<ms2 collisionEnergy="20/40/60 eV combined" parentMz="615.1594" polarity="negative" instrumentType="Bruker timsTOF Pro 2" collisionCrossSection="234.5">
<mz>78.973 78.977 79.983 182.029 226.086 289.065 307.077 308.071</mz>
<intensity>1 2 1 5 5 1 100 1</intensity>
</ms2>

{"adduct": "[2M-H]-", "formula": "C14H16N2O4S", "fragments": "182.029 C8H8NO2S-", "smiles": "Cc1occc1C(=O)NCc1ccc(CS(N)(=O)=O)cc1"}
